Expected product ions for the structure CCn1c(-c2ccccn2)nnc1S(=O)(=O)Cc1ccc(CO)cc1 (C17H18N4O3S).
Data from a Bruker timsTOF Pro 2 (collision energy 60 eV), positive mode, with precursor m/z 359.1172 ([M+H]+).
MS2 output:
**major [over 30%]** 77.039 91.055 92.052 93.070 105.046 131.061 147.067
**moderate [5 to 30%]** 78.034 103.055 104.051 121.065 249.114
CCS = 176.8
